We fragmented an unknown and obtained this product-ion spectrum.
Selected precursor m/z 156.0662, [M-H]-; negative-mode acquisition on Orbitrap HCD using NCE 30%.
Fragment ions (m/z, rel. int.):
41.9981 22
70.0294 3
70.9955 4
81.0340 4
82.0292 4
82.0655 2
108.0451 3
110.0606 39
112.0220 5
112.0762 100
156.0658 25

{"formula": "C7H11NO3", "smiles": "O=C(O)CC1CCC(=O)NC1"}
